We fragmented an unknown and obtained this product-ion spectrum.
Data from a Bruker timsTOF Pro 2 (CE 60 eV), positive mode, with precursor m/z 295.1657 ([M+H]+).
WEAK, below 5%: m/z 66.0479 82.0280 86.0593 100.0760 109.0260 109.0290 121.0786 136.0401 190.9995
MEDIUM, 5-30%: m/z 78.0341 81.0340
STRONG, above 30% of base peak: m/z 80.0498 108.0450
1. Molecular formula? C15H22N2O4
2. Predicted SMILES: CC(C)OCC1CN(C(=O)c2ocnc2C2CC2)CCO1
